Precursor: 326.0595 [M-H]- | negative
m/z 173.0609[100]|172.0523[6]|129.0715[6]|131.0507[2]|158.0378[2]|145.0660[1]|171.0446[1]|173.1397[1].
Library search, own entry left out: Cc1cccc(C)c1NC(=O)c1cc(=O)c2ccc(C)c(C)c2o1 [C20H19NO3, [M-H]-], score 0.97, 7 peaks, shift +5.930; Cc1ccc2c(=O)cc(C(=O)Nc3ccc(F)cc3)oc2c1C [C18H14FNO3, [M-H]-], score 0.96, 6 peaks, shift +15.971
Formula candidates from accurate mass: C17H6FN7 (-0.3 ppm), C18H14ClNO3 (+1.7 ppm), C10H19Cl2N5OS (-6.0 ppm), C9H15F2N5O2S2 (+9.9 ppm); 79 CHNOPSFCl formulas within 10 ppm
Which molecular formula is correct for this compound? C18H14ClNO3
Write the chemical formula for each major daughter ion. 173.0609 C11H9O2-, 129.0715 C10H9-
Output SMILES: Cc1ccc2c(=O)cc(C(=O)Nc3ccc(Cl)cc3)oc2c1C
MS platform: Bruker timsTOF Pro 2
Collision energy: 40 eV
Collision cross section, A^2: 178.7
